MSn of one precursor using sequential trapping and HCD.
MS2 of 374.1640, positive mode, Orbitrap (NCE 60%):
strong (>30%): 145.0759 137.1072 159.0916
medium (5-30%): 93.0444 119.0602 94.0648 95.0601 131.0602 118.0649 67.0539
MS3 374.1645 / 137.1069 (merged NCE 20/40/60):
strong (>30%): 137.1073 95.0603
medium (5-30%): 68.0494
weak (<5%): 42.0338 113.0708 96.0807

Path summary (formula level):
C18H24N5O2S+, minus C10H11N3O2S gives C8H13N2+
- Selected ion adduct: [M+H]+
- Composition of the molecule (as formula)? C18H23N5O2S
- Molecular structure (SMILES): Cn1nc2c(c1S(=O)(=O)NCCc1nn(C)c3ccccc13)CCCC2
